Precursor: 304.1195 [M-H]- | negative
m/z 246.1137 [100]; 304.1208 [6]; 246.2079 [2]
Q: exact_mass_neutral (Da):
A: 305.1263
Q: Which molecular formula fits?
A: C16H19NO5
Q: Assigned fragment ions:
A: 246.1137 C14H16NO3-
Q: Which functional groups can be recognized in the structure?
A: carboxylic acid, amide, benzene ring
Q: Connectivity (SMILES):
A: O1CCN(C(=O)c2ccc(OCC(=O)O)cc2)CC2(CC2)C1
Q: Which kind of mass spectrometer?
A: Bruker timsTOF Pro 2
Q: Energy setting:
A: 20 eV
Q: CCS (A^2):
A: 178.6
